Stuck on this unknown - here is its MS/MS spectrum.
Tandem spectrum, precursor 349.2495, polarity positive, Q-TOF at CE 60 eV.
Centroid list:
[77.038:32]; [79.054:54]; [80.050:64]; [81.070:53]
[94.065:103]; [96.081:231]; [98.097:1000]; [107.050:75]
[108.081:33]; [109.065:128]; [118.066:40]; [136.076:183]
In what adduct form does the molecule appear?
[M+H]+
Elemental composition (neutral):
C20H32N2O3
SMILES:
Cc1ccc(C2CN(CC3CCN(C(=O)C(C)(C)C)CC3)CCO2)o1
